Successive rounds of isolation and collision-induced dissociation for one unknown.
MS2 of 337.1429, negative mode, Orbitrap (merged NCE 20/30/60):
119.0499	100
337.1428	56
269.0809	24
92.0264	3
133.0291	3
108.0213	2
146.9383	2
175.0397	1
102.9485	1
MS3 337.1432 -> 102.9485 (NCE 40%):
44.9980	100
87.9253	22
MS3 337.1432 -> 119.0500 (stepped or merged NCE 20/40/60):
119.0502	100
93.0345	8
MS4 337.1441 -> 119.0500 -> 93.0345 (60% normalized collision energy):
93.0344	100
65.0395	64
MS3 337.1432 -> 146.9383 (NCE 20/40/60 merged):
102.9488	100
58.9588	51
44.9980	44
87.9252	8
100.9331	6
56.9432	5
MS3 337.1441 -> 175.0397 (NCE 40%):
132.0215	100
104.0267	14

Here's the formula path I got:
C21H21O4- -(C13H14O3)-> C8H7O- -(C2H2)-> C6H5O-
C21H21O4- -(C11H14O)-> C10H7O3-
adduct: [M-H]-
formula: C21H22O4
name: Bavachinin
smiles: COc1cc2c(cc1CC=C(C)C)C(=O)CC(c1ccc(O)cc1)O2
